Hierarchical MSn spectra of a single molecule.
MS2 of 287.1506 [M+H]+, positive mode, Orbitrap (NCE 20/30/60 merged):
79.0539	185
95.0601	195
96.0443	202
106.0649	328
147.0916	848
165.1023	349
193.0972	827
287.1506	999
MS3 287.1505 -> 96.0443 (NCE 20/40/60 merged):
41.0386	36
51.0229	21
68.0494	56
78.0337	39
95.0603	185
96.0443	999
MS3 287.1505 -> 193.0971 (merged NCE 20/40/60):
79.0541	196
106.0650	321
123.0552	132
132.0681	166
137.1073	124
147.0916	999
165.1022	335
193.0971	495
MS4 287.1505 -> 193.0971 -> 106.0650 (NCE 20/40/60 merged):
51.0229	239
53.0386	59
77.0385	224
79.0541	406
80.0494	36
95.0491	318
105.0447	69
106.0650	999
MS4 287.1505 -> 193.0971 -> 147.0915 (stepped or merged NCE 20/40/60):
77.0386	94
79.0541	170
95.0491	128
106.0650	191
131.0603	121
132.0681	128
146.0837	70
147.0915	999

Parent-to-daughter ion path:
C15H19N4O2+ -(C5H6N2)-> C10H13N2O2+ -(C3H5NO2)-> C7H8N+
C15H19N4O2+ -(C5H6N2)-> C10H13N2O2+ -(CH2O2)-> C9H11N2+
FORMULA	C15H18N4O2
SMILES	Cn1cc(C(=O)Nc2ccncc2)c(C2CCOCC2)n1
